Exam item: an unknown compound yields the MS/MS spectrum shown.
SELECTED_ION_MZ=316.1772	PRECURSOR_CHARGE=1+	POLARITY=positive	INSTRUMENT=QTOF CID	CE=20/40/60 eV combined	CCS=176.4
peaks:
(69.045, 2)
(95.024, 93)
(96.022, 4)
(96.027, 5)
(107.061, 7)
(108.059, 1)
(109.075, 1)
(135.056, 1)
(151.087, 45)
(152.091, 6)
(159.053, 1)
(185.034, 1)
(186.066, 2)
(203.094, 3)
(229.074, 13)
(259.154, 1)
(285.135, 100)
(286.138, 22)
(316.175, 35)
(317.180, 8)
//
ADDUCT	[M+H]+
PRECURSOR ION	C16H22N5O2+
NEUTRAL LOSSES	CH5N (methylamine) to 285.135
FORMULA	C16H21N5O2
RDBE	9
GROUPS	amide; urea; benzene ring; pyrazole
SMILES	CNC(=O)Nc1ccc(NC(=O)c2cnn(CC(C)C)c2)cc1
